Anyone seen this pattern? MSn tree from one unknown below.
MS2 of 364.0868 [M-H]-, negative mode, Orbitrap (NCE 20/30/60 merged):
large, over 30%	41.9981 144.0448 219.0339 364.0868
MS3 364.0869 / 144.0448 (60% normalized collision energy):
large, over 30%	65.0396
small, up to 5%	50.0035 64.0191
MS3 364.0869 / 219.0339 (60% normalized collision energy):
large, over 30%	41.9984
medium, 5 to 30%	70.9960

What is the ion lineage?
C18H14N5O2S-, minus C9H8N4OS gives C9H6NO-
C18H14N5O2S-, minus C9H7NO gives C9H7N4OS-
1. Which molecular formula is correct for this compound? C18H15N5O2S
2. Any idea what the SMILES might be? O=C(Cc1csc(-c2ncccn2)n1)NCc1ccc2c(c1)CC(=O)N2
